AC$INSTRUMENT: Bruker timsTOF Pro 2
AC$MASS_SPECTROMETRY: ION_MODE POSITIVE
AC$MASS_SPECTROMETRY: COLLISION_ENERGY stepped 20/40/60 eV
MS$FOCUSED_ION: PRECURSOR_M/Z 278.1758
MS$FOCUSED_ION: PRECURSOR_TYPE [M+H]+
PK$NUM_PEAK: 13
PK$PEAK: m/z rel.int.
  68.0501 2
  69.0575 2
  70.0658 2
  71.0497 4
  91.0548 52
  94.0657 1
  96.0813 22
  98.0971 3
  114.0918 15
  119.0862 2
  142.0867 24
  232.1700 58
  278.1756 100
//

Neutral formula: C16H23NO3. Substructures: carboxylic acid, tertiary amine, benzene ring, pyrrolidine. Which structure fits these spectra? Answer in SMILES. CC(C(=O)O)N1CCC(OCCCc2ccccc2)C1.
